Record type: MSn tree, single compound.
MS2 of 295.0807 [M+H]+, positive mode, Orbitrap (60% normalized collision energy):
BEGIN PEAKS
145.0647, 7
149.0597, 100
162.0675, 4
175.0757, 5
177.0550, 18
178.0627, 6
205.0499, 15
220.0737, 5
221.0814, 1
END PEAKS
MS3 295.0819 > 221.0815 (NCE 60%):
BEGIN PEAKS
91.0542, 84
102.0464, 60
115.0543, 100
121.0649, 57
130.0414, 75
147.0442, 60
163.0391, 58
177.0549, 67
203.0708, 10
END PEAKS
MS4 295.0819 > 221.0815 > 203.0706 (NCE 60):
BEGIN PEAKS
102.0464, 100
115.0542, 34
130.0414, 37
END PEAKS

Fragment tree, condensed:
C14H15O7+ -(C2H2O3)-> C12H13O4+ -(H2O)-> C12H11O3+
formula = C14H14O7
class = Phenylpropanoids and polyketides > Isocoumarins and derivatives
smiles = COc1cc(OC)c2c(=O)oc(CC(O)C(=O)O)cc2c1
